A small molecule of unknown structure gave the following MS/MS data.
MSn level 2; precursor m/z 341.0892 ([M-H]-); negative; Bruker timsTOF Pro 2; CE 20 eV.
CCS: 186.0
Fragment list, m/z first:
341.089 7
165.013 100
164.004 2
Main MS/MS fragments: 165.013 C7H5N2OS-
Molecular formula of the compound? C14H16F2N4O2S
Functional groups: tertiary amine, urea, pyrrolidine, thiophene
Structure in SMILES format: O=C(Nc1cc(-c2cccs2)on1)NC1CCN(CC(F)F)C1
